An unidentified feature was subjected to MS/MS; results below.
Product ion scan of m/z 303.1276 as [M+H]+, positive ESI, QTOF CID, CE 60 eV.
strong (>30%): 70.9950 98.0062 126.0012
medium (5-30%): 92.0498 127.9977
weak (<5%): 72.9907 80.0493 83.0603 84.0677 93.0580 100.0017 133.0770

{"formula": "C15H18N4OS", "smiles": "Cc1ncsc1C(=O)N1CCN(Cc2ccccn2)CC1"}
